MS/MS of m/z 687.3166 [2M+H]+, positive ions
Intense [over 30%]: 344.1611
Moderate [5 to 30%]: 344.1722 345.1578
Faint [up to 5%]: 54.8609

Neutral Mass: 343.1532
Formula: C18H21N3O4
Instrument: Bruker timsTOF Pro 2
Collision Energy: 40 eV
Ccs: 248.4
